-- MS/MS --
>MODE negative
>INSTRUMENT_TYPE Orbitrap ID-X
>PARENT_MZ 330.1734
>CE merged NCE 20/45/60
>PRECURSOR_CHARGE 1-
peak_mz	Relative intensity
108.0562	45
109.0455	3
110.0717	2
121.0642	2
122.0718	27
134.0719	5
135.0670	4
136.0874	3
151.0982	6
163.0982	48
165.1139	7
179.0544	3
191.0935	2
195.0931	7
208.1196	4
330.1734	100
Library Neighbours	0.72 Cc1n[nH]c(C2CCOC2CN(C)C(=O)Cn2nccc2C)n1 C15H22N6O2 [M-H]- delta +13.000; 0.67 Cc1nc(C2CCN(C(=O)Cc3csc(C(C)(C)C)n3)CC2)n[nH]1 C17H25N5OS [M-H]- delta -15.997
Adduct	[M-H]-
Formula	C17H22FN5O
Fragments	165.1139 C8H13N4-; 163.0982 C8H11N4-; 151.0982 C7H11N4-; 122.0718 C6H8N3-; 108.0562 C5H6N3-
Smiles	Cc1nc(C2CCN(CC(=O)NCc3ccc(C)c(F)c3)C2)n[nH]1
